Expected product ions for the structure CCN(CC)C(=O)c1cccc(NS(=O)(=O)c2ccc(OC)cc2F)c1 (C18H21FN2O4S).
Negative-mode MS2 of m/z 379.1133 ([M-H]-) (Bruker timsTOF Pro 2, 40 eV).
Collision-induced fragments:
150.0479;0.05 181.0529;0.09 189.0718;0.44 191.1187;0.08[C11H15N2O-] 202.0423;0.18 229.0904;0.16 245.0860;0.10 260.1097;1.00 280.1207;0.60 299.1207;0.16 300.1277;0.88 379.1129;0.31[C18H20FN2O4S-]
